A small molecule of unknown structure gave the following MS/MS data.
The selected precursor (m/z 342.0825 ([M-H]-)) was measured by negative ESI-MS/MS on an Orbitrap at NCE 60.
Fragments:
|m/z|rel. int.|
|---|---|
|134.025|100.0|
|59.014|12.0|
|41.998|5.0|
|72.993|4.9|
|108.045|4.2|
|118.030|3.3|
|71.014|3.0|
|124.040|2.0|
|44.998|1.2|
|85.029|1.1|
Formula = C14H17NO9
Class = Organooxygen compounds / Carbohydrates and carbohydrate conjugates
Smiles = O=C1C(OC2OC(CO)C(O)C(O)C2O)Oc2ccccc2N1O
Name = DIBOA beta-D-glucoside
Reported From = Acanthus ilicifolius, Acanthus montanus, Acanthus ebracteatus
